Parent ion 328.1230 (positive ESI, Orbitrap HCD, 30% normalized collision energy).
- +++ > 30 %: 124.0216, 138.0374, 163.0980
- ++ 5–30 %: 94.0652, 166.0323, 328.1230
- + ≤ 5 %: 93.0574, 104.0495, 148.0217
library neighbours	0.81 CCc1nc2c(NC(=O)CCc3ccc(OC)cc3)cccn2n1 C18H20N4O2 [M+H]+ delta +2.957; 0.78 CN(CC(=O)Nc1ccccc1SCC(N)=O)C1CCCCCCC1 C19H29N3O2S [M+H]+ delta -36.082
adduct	[M+H]+
neutral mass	327.1154
candidate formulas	C16H17N5OS (+1.0 ppm), C12H22FNO6S (+1.6 ppm), C11H21NO10 (-2.5 ppm), C14H24Cl2FNO2 (-3.3 ppm), C13H15F2N5O3 (+4.4 ppm); 23 CHNOPSFCl formulas within 5 ppm
formula	C16H17N5OS
fragments	166.0323 C8H8NOS+, 163.0980 C8H11N4+, 148.0217 C8H6NS+, 138.0374 C7H8NS+, 104.0495 C7H6N+, 94.0652 C6H8N+
smiles	CC(C)c1nnc2ccc(SCC(=O)Nc3ccccc3)nn12
